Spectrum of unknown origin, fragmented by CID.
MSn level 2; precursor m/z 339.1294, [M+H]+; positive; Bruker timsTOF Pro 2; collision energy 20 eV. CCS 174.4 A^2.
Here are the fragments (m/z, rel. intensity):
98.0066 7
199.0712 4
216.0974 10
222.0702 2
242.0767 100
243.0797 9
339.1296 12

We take [M+H]+, so the intact neutral weighs 339.1294 - 1.0073 = 338.1221 Da.
Note: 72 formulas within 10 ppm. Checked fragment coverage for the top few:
C12H20F2N4O3S -0.9 ppm, 100%
C16H23N2O2PS +1.0 ppm, 100%
C15H19FN4O2S +2.5 ppm, 100%
Fragment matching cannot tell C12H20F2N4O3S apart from C15H19FN4O2S; the correct formula is C15H19FN4O2S (+2.5 ppm, RDBE 8).
Product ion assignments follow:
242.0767 C10H13FN3OS+, loss of C5H7NO
216.0974 C9H15FN3S+, loss of C6H5NO2
199.0712 C9H12FN2S+, loss of C6H8N2O2
Hit: 3-{[(2S,4S)-4-fluoro-1-[(1,3-thiazol-2-yl)methyl]pyrrolidin-2-yl]methyl}-1-[(furan-3-yl)methyl]urea, C15H19FN4O2S, c1cocc1CNC(=O)NCC1CC(F)CN1Cc1nccs1
Stereochemistry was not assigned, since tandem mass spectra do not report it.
